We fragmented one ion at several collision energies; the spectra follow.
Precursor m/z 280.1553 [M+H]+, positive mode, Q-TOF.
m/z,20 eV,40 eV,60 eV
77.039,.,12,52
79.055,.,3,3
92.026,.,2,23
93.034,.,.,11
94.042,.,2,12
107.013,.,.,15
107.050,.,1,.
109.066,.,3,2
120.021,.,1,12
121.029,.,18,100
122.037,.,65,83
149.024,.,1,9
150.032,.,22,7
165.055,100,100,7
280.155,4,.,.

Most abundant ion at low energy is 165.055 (C9H9O3+); at high energy it is 121.029 (C7H5O2+).
1. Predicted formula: C15H21NO4
2. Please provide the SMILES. c1cc(OC)c(OC)c(C(=O)N2CCOCC(C)C2)c1
